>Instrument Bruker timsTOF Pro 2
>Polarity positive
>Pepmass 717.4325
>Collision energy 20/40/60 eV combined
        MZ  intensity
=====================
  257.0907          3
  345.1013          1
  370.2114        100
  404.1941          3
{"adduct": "[2M+Na]+", "formula": "C19H29N3O3", "fragments": "257.0907 C12H14N2NaO3+", "groups": "amide; methoxy; urea; benzene ring", "smiles": "COc1ccccc1CCNC(=O)CNC(=O)NC1CCC(C)CC1"}
